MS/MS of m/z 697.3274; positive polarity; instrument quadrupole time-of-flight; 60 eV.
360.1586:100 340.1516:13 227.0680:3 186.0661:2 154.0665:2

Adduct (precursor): [2M+Na]+. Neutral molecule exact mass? 337.1689. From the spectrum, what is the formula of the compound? C18H24FNO4. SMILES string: CC1(C)Cc2cccc(OCC(=O)N3CCCC(F)(CO)C3)c2O1.
